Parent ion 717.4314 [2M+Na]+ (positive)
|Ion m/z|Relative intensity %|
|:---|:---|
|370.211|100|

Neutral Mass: 347.2209
Formula: C19H29N3O3
Precursor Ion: C38H58N6NaO6+
Instrument: Bruker timsTOF Pro 2
Collision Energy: 20/40/60 eV combined
Ccs: 262.5
